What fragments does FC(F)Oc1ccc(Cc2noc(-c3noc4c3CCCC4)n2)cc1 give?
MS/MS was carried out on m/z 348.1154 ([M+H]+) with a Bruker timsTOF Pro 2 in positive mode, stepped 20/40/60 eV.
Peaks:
77.039,0.07
107.050,1.00
122.061,0.04
129.046,0.05
147.056,0.05
150.056,0.12
157.046,0.92 C8H7F2O+
175.051,0.04
197.053,0.05 C9H7F2N2O+
198.061,0.05 C9H8F2N2O+
199.069,0.06 C9H9F2N2O+
200.055,0.03
225.048,0.36 C10H7F2N2O2+
303.096,0.05
328.110,0.03 C17H15FN3O3+
348.116,0.15 C17H16F2N3O3+
Collision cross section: 182.1
